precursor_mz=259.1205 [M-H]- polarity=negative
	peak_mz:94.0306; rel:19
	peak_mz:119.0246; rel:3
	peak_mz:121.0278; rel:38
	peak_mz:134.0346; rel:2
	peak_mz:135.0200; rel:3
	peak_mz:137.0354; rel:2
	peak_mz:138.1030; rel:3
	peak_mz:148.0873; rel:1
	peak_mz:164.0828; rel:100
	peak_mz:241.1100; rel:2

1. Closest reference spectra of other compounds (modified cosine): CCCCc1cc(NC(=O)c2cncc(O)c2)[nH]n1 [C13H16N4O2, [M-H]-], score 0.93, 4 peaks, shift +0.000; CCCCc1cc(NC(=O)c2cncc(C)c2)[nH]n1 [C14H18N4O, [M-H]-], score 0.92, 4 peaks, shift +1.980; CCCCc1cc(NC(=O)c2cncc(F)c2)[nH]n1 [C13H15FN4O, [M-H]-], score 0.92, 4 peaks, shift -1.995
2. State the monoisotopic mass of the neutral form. 260.1273
3. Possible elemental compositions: C13H16N4O2 (+1.7 ppm), C13H24OS2 (+3.5 ppm), C11H21N2O3P (-4.6 ppm), C12H21ClN2O2 (-5.3 ppm), C7H18F2N4O4 (-7.1 ppm); 11 CHNOPSFCl formulas within 10 ppm
4. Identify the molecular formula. C13H16N4O2
5. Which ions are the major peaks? 164.0828 C8H10N3O-; 94.0306 C5H4NO-
6. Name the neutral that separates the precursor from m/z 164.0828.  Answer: C5H5NO
7. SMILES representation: CCCCc1cc(NC(=O)c2ccc(O)nc2)[nH]n1
8. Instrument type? Bruker timsTOF Pro 2
9. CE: 40 eV
10. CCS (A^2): 166.2
